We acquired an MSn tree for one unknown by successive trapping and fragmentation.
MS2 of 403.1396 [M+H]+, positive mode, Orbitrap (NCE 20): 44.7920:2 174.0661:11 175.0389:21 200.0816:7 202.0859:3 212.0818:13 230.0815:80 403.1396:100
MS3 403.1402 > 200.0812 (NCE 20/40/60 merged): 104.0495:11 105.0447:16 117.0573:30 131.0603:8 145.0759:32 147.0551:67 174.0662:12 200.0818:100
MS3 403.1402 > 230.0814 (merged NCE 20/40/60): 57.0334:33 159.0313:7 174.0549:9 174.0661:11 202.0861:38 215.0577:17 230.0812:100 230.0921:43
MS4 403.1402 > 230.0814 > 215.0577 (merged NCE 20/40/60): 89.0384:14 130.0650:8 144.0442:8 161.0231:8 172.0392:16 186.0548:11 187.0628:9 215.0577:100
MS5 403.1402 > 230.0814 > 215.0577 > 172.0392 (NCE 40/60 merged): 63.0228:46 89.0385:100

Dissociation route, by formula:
C22H19N4O4+ -(C11H9NO3)-> C11H10N3O+
C22H19N4O4+ -(C9H7N3O)-> C13H12NO3+ -(CH3)-> C12H9NO3+ -(C2H3O)-> C10H6NO2+
formula: C22H18N4O4
smiles: COc1cccc2cc(C(=O)N3CC(n4nc(-c5ccncc5)ccc4=O)C3)oc12
